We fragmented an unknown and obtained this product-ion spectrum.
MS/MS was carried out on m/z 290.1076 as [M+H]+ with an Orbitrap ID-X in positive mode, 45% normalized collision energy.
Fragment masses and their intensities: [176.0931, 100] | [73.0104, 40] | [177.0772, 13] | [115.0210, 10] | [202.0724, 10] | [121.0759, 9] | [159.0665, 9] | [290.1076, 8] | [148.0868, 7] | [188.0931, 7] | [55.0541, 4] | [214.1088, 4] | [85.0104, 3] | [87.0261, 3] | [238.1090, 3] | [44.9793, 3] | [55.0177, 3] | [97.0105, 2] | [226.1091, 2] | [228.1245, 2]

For [M+H]+ the neutral molecule weighs 290.1076 - 1.0073 = 289.1003.
Note: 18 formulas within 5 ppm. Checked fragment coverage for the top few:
C10H16FN5O2S -1.9 ppm, 85%
C13H15N5OS +2.0 ppm, 100%
C8H10F3N9 -2.8 ppm, 62%
C11H20N3O2PS -3.7 ppm, 36%
The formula C13H15N5OS best accounts for the observed fragments, at +2.0 ppm and RDBE 9.
Annotated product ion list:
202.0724 C9H8N5O+, loss of C4H8S
176.0931 C8H10N5+, loss of C5H6OS
121.0759 C7H9N2+, loss of C6H7N3OS
115.0210 C5H7OS+, loss of C8H9N5
73.0104 C3H5S+, loss of C10H11N5O
The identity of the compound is Cc1nc(-c2ccnc(NC(=O)CC3CSC3)c2)n[nH]1, formula C13H15N5OS.
